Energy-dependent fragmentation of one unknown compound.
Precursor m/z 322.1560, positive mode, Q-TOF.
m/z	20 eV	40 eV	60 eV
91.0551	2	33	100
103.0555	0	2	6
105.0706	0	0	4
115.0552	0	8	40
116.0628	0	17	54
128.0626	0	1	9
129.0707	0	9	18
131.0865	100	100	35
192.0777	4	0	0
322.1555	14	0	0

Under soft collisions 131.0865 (C10H11+) leads; under hard collisions 91.0551 (C7H7+) leads.
Adduct: [M+H]+
Fragments: 131.0865 C10H11+, 129.0707 C10H9+, 116.0628 C9H8+, 115.0552 C9H7+, 91.0551 C7H7+
Formula: C19H19N3O2
Smiles: Cc1cc(C(=O)NCc2ccc3c(c2)CCC3)c2c(C)noc2n1
